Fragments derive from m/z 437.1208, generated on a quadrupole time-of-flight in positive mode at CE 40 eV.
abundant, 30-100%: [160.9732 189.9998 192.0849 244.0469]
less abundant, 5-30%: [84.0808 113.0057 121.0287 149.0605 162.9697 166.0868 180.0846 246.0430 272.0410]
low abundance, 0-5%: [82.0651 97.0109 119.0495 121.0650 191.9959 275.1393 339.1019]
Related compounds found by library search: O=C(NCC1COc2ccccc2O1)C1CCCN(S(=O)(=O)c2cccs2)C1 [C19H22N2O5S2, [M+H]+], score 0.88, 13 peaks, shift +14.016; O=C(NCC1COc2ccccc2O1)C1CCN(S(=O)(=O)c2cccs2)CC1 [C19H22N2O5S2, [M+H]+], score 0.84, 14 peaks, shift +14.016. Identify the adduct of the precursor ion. [M+H]+. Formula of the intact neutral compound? C20H24N2O5S2. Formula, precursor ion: C20H25N2O5S2+. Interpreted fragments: 272.0410 C11H14NO3S2+; 246.0430 C9H12NO5S+; 244.0469 C10H14NO2S2+; 189.9998 C6H8NO2S2+; 166.0868 C9H12NO2+; 160.9732 C5H5O2S2+; 149.0605 C9H9O2+; 121.0287 C7H5O2+. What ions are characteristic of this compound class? 84.0808 = tetrahydropyridinium (piperidine type). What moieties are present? amide; sulfonamide; benzene ring; piperidine; thiophene. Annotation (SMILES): Cc1ccc(S(=O)(=O)N2CCCC(C(=O)NCC3COc4ccccc4O3)C2)s1. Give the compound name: N-[(2,3-dihydro-1,4-benzodioxin-2-yl)methyl]-1-[(5-methylthiophen-2-yl)sulfonyl]piperidine-3-carboxamide.
